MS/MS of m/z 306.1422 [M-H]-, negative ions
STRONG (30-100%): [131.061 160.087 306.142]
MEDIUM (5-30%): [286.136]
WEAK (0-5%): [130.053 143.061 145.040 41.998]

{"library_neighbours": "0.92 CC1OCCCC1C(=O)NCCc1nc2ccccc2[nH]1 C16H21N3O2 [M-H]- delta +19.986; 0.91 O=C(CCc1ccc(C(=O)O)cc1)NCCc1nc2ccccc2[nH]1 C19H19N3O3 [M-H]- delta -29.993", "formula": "C16H19F2N3O", "precursor_ion": "C16H18F2N3O-", "fragments": "286.136 C16H17FN3O-, 160.087 C9H10N3-, 131.061 C8H7N2-", "neutral_losses": "FH (hydrogen fluoride) to 286.136", "smiles": "O=C(NCCc1nc2ccccc2[nH]1)C1CCCC(F)(F)C1", "instrument": "Orbitrap ID-X", "collision_energy": "merged NCE 20/45/60"}
